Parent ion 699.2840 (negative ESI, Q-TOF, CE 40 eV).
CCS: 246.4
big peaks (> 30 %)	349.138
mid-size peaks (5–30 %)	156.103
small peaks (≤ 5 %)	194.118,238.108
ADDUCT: [2M-H]-
FORMULA: C15H21F3N2O4
FRAGMENTS: 349.138 C15H20F3N2O4-; 156.103 C8H14NO2-
GROUPS: carboxylic acid; amide; lactam; piperidine; trifluoromethyl
NAME: 3-{1-[5-oxo-1-(2,2,2-trifluoroethyl)pyrrolidine-3-carbonyl]piperidin-2-yl}propanoic acid
SMILES: O=C(O)CCC1CCCCN1C(=O)C1CC(=O)N(CC(F)(F)F)C1
